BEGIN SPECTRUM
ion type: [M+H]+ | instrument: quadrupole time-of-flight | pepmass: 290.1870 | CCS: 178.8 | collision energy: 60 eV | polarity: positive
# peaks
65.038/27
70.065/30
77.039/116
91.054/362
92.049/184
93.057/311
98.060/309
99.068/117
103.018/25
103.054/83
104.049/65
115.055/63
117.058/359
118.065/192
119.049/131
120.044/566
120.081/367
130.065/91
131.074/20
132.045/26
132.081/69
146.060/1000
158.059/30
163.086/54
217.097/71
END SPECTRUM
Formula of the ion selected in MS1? C16H24N3O2+
Which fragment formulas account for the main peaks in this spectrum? 146.060 C9H8NO+, 120.081 C8H10N+, 120.044 C7H6NO+, 117.058 C8H7N+, 93.057 C6H7N+
m/z 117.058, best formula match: C8H7N+
Fragment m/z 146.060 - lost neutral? C7H16N2O
What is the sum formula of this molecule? C16H23N3O2
Calculate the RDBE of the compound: 7
Which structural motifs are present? amide; lactam; aniline nitrogen; benzene ring
SMILES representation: CN1CCC(Nc2ccc(C(=O)NC(C)(C)C)cc2)C1=O
Chemical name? N-tert-butyl-4-[(1-methyl-2-oxopyrrolidin-3-yl)amino]benzamide
